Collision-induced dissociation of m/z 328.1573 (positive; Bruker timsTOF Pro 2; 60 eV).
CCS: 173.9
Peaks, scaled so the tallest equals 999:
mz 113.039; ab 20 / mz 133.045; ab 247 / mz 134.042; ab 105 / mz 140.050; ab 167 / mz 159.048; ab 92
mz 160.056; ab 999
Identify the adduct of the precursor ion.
[M+H]+
Molecular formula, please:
C17H18FN5O
Neutral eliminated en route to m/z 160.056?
C7H12N4O
Functional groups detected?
tertiary amine, benzene ring, pyridine, piperidine, aryl fluoride
Assigned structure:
c12ncccc1cc(F)cc2CN1CCCC(c2nc(=O)[nH][nH]2)C1
Name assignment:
5-{1-[(6-fluoroquinolin-8-yl)methyl]piperidin-3-yl}-2,3-dihydro-1H-1,2,4-triazol-3-one
